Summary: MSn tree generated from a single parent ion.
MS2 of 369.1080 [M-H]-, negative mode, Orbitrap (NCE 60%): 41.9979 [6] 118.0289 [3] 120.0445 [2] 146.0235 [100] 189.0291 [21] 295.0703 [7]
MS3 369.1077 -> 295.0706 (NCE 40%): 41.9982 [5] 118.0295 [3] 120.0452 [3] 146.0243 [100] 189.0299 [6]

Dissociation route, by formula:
C19H17N2O6- -(C3H6O2)-> C16H11N2O4-
formula: C19H18N2O6
smiles: COc1ccc(OC)c2[nH]c(C(=O)NC(C(=O)O)c3ccc(O)cc3)cc12
name: (2R)-(((4,7-dimethoxy-1H-indol-2-yl)carbonyl)amino)(4-hydroxyphenyl)ethanoic acid
